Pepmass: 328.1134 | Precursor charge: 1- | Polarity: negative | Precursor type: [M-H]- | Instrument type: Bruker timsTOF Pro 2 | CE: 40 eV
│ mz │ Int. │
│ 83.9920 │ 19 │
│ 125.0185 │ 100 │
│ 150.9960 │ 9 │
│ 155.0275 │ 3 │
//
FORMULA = C17H19N3O2S
SMILES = O=C(Nc1nc2c(s1)COCC2)NC(c1ccccc1)C1CC1
NAME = 1-[cyclopropyl(phenyl)methyl]-3-{4H,6H,7H-pyrano[4,3-d][1,3]thiazol-2-yl}urea
